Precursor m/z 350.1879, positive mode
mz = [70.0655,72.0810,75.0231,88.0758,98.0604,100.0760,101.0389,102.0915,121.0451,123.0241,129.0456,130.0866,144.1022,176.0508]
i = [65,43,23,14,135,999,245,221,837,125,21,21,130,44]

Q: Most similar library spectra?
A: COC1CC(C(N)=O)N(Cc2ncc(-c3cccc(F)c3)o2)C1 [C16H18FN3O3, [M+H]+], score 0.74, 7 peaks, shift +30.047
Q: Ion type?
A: [M+H]+
Q: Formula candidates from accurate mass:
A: C20H28ClNO2 (-0.7 ppm), C18H24FN3O3 (+1.3 ppm), C15H25F6NO (-9.8 ppm); 38 CHNOPSFCl formulas within 10 ppm
Q: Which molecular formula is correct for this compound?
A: C18H24FN3O3
Q: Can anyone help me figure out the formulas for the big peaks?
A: 176.0508 C10H7FNO+; 144.1022 C7H14NO2+; 102.0915 C5H12NO+; 100.0760 C5H10NO+; 98.0604 C5H8NO+; 72.0810 C4H10N+; 70.0655 C4H8N+
Q: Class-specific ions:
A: 100.0760 = methylene-morpholinium
Q: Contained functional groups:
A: alcohol; tertiary amine; benzene ring; morpholine; aryl fluoride
Q: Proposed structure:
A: C(C(O)CN1CCOCC1)N(C)Cc1ncc(-c2ccccc2F)o1
Q: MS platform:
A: Bruker timsTOF Pro 2
Q: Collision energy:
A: 60 eV
Q: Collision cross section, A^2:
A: 182.5
